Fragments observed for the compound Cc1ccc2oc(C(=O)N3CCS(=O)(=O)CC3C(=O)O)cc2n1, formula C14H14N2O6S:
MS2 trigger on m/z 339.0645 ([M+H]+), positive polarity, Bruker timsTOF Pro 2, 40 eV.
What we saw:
295.0751 41
178.0503 42
175.0871 43
162.0554 36
160.0761 32
147.0682 89
134.0601 62
133.0525 100
CCS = 180.3
